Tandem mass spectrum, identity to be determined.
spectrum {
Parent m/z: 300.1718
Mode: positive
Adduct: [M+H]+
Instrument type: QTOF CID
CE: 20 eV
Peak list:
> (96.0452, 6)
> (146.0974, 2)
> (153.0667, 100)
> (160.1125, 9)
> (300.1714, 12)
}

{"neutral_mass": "299.1634", "formula": "C17H21N3O2", "groups": "aniline nitrogen, benzene ring, pyrimidine", "smiles": "CC1CCN(Cc2cn(C)c(=O)n(C)c2=O)c2ccccc21"}
